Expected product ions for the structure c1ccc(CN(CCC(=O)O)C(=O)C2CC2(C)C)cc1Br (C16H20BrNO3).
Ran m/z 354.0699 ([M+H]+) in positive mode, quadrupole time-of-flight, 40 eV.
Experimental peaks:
strong (>30%): 97.066 168.965
medium (5-30%): 197.992 258.013
weak (<5%): 79.055 96.058
